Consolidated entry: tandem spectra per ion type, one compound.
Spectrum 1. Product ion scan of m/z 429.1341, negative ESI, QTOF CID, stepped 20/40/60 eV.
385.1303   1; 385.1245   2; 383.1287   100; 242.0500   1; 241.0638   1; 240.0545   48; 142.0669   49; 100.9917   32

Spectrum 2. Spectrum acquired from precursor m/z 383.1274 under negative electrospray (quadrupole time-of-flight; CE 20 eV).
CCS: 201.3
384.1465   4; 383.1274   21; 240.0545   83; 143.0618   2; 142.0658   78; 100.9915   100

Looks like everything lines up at 384.1359 from 429.1341 as [M+HCOO]-; 384.1347 from 383.1274 as [M-H]- neutral.
formula	C20H21ClN4O2
fragments	from the [M+HCOO]- precursor, 383.1287 C20H20ClN4O2-; 240.0545 C10H11ClN3O2-; 142.0669 C10H8N-; 100.9917 C3H2ClN2-
name	rac-N-[(1R,2R)-4-[(4-chloro-1H-pyrazol-1-yl)methyl]-2-hydroxycyclopentyl]-2-(quinolin-7-yl)acetamide
smiles	O=C(Cc1ccc2cccnc2c1)NC1CC(Cn2cc(Cl)cn2)CC1O
